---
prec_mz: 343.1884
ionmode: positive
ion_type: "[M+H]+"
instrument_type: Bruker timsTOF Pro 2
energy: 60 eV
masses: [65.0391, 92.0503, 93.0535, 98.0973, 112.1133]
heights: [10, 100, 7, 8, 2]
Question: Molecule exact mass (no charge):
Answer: 342.1804
Question: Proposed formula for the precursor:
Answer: C17H23N6O2+
Question: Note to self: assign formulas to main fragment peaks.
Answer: 98.0973 C6H12N+; 92.0503 C6H6N+; 65.0391 C5H5+
Question: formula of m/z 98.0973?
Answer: C6H12N+
Question: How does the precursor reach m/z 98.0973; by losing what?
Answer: C11H11N5O2
Question: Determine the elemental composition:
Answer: C17H22N6O2
Question: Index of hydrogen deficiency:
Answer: 10
Question: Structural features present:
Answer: amide; pyridine
Question: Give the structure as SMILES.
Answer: Cc1cccc(C(=O)Nc2ncn(CC(=O)N3CCCCCC3)n2)n1
Question: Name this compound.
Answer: N-{1-[2-(azepan-1-yl)-2-oxoethyl]-1H-1,2,4-triazol-3-yl}-6-methylpyridine-2-carboxamide
